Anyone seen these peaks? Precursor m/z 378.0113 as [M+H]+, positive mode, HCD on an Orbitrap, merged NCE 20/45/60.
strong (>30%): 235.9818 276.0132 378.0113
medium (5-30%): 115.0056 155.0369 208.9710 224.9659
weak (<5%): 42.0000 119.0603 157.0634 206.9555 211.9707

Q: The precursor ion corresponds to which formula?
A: C15H14BrClN5+
Q: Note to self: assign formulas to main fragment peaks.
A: 276.0132 C12H11BrN3+; 235.9818 C9H7BrN3+; 208.9710 C8H6BrN2+; 155.0369 C7H8ClN2+; 115.0056 C4H4ClN2+
Q: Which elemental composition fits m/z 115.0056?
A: C4H4ClN2+
Q: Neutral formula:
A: C15H13BrClN5
Q: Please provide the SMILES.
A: Clc1cnn(CC2CN(c3ncc4cc(Br)ccc4n3)C2)c1
